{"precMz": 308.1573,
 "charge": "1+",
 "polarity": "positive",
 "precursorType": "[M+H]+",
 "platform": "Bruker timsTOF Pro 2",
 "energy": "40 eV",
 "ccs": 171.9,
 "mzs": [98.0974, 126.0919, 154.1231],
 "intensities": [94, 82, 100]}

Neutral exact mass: 307.1496. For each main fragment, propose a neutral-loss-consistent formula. 154.1231 C9H16NO+, 126.0919 C7H12NO+, 98.0974 C6H12N+. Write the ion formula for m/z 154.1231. C9H16NO+. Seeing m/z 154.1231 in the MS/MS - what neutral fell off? C7H4F2N2. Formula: C16H19F2N3O. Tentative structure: N#Cc1cc(F)c(NCCCN2CCCCCC2=O)c(F)c1.
